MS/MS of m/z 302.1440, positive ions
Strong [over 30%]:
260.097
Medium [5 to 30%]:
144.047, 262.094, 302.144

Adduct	[M+H]+
Neutral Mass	301.1361
Formula	C15H19N5S
Fragments	260.097 C12H14N5S+; 144.047 C4H8N4S+
Smiles	CC(C)n1c(SCc2ccccc2C#N)nnc1N(C)C
Instrument	Bruker timsTOF Pro 2
Collision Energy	20 eV
Ccs	165.5
